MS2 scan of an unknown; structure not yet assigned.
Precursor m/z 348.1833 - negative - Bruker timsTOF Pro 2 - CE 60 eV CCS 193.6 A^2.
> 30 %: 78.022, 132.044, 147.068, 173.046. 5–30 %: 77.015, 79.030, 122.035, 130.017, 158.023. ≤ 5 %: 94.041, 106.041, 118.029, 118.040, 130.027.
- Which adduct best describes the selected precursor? [M-H]-
- Exact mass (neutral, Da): 349.1903
- Molecular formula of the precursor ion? C20H22N5O-
- MS2 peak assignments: 173.046 C8H5N4O-, 158.023 C7H2N4O-, 147.068 C7H7N4-, 79.030 C4H3N2-, 78.022 C4H2N2-
- What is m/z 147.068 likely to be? C7H7N4-
- Neutral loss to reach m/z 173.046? C12H17N
- Formula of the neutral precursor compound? C20H23N5O
- Ring/double-bond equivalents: 12
- Substructure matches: urea, benzene ring, pyridine, pyrrolidine
- Which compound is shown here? 2,5-dimethyl-N-{2-methyl-[1,2,4]triazolo[1,5-a]pyridin-6-yl}-3-phenylpyrrolidine-1-carboxamide
- Output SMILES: N(C(=O)N1C(C)CC(c2ccccc2)C1C)c1ccc2nc(C)nn2c1
